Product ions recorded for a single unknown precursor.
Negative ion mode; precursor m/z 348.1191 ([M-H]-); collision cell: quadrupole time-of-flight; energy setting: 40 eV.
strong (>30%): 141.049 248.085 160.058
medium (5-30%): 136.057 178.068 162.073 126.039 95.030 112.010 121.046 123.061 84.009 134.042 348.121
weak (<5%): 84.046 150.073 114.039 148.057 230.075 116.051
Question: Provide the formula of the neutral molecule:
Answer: C17H20FN3O2S
Question: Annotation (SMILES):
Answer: CCc1nc(NC(=O)N2CC(O)CC2c2cccc(F)c2)sc1C
